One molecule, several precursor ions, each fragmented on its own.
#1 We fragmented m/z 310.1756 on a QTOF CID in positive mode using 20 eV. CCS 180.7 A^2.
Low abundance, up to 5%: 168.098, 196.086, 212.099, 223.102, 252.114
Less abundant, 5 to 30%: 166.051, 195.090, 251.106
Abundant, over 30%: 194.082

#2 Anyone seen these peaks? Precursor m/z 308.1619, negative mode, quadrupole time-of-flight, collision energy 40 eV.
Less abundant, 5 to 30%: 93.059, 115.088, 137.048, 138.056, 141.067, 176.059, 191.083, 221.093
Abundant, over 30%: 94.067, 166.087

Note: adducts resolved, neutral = 309.1683 from 310.1756 as [M+H]+, 309.1692 from 308.1619 as [M-H]-.
Question: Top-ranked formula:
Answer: C15H23N3O4
Question: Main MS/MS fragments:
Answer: from the [M-H]- precursor, 166.087 C9H12NO2-; 137.048 C7H7NO2-; 115.088 C5H11N2O-; 94.067 C6H8N-; 93.059 C6H7N-
Question: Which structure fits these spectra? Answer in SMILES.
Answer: CCCNC(=O)CNC(=O)c1[nH]c(C)c(C(=O)OCC)c1C
